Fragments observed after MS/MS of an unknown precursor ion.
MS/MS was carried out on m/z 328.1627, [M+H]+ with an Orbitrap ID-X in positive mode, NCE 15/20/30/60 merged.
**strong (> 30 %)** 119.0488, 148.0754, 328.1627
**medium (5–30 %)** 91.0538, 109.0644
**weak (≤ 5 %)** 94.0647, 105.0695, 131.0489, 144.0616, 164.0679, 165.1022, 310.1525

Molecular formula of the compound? C16H20F3N3O. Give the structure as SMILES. NCCc1ccc(C(=O)NCC23CNCC2(C(F)(F)F)C3)cc1.
